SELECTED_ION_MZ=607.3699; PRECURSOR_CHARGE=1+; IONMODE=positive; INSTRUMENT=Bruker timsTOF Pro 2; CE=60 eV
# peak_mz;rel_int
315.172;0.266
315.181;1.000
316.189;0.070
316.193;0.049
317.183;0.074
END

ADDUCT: [2M+Na]+
FORMULA: C15H24N4O2
